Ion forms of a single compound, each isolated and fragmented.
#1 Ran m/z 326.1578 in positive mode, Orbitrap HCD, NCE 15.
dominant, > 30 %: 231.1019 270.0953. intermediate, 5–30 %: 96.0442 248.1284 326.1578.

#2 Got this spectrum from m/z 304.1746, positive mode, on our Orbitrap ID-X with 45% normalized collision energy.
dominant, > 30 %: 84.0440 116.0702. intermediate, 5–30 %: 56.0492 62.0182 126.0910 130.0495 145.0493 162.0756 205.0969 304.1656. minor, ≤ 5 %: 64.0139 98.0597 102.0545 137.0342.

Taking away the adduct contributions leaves 303.1686 from 326.1578 as [M+Na]+; 303.1673 from 304.1746 as [M+H]+.
Question: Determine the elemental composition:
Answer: C14H25NO6
Question: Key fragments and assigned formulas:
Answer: from the [M+Na]+ precursor, 270.0953 C10H17NNaO6+; 96.0442 C5H6NO+
Question: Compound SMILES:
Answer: COC(=O)CCC(NC(=O)OC(C)C)C(=O)OC(C)(C)C
